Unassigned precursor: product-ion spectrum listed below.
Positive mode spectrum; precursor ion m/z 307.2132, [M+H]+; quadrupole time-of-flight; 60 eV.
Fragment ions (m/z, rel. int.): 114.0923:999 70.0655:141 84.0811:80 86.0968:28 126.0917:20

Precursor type [M+H]+; M(neutral) = 307.2132 - 1.0073 = 306.2059 Da.
13 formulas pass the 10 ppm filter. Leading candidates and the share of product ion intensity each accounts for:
C16H26N4O2 +1.1 ppm, 100%
C13H27FN4O3 -2.6 ppm, 100%
C14H31N2O3P -4.3 ppm, 100%
C9H23FN10O +6.2 ppm, 100%
C13H30N4O2S -9.9 ppm, 100%
Parsimony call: C16H26N4O2 (+1.1 ppm, RDBE 6) beats C13H27FN4O3, which covers the fragments equally but needs more heteroatom kinds.
Fragment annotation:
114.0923 C6H12NO+, loss of C10H15N3O
84.0811 C5H10N+, loss of C11H17N3O2; tetrahydropyridinium (piperidine type)
70.0655 C4H8N+, loss of C12H19N3O2
The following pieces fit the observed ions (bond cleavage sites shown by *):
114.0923 *C(C)N1CCOCC1
84.0811 *C1CCCCN1*
Confirmed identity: 2-(morpholin-4-yl)-1-{2-[(1H-pyrazol-1-yl)methyl]piperidin-1-yl}propan-1-one, C16H26N4O2, CC(C(=O)N1CCCCC1Cn1cccn1)N1CCOCC1
